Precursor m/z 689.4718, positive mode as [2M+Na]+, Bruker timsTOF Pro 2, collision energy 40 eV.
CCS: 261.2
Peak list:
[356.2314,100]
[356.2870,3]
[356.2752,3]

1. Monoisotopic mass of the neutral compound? 333.2416
2. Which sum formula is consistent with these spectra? C19H31N3O2
3. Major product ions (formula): 356.2314 C19H31N3NaO2+
4. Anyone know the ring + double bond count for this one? 6
